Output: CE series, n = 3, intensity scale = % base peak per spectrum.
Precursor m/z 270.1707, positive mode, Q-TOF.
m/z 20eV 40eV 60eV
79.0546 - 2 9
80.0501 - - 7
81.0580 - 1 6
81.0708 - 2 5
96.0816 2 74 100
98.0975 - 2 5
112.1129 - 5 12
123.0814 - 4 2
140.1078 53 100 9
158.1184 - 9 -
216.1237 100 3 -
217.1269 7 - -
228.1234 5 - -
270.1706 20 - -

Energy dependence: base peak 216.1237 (C10H18NO4+) at low CE -> 96.0816 (C6H10N+) at high CE.
What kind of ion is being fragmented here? [M+H]+
Which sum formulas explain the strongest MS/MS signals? 216.1237 C10H18NO4+; 140.1078 C8H14NO+; 112.1129 C7H14N+; 96.0816 C6H10N+
What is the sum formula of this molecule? C14H23NO4
Report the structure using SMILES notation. O=C(O)CC1CCCN(C(=O)COCC2CC2)CC1
